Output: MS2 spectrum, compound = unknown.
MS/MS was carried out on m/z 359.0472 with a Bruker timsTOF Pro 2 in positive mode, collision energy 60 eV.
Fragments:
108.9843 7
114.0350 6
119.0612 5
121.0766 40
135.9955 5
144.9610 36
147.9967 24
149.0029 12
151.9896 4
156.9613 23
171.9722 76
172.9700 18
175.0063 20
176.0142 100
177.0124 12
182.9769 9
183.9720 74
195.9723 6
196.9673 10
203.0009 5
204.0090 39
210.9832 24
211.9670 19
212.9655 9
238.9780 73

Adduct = [M+H]+
Neutral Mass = 358.0388
Precursor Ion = C17H13Cl2N4O+
Fragments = 238.9780 C10H5Cl2N2O+, 144.9610 C6H3Cl2+, 121.0766 C7H9N2+
Formula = C17H12Cl2N4O
Rdbe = 13
Groups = amide; benzene ring; pyridine; pyrazole; aryl chloride
Smiles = O=C(c1cnn(-c2ccc(Cl)cc2Cl)c1)N1CCc2cnccc21
